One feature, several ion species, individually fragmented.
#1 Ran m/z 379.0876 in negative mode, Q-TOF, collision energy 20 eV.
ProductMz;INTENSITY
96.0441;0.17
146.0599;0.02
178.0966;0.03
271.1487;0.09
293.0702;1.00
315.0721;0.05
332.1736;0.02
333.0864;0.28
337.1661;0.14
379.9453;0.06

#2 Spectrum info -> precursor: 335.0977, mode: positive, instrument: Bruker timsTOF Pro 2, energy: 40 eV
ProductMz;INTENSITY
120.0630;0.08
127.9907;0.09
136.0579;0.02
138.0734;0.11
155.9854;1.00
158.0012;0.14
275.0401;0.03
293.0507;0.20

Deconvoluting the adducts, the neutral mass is 334.0894 from 379.0876 as [M+HCOO]-, 334.0904 from 335.0977 as [M+H]+.
{"formula": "C14H17ClF2N2O3", "fragments": "from the [M+HCOO]- precursor, 315.0721 C14H14ClF2N2O2-; 293.0702 C14H14ClN2O3-; 96.0441 C5H6NO-", "smiles": "CC(C)Oc1ncc(C(=O)N2CCC(O)(C(F)F)C2)cc1Cl", "name": "1-[5-chloro-6-(propan-2-yloxy)pyridine-3-carbonyl]-3-(difluoromethyl)pyrrolidin-3-ol"}
